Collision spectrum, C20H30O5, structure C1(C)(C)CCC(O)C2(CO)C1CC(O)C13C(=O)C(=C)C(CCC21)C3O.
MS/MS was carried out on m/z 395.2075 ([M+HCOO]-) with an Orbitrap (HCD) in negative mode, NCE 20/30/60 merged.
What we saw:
44.9978 999
313.1807 24
331.1912 122
349.2012 129
395.2068 309
